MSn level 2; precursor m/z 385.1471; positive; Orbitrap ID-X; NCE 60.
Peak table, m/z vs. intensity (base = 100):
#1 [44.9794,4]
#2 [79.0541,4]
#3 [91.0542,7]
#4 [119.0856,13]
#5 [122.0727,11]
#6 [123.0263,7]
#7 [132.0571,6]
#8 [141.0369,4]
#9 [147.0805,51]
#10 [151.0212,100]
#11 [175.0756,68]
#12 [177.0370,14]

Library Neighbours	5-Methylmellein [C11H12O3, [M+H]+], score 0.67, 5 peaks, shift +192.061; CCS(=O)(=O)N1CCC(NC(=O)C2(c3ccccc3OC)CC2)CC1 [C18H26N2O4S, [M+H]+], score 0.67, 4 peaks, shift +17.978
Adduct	[M+H]+
Neutral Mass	384.1395
Formula	C22H24O4S
Precursor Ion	C22H25O4S+
Fragments	175.0756 C11H11O2+; 151.0212 C8H7OS+; 147.0805 C10H11O+
Rdbe	11
Class	Chalcones and dihydrochalcones
Name	Elafibranor
Smiles	CSc1ccc(C(=O)C=Cc2cc(C)c(OC(C)(C)C(=O)O)c(C)c2)cc1
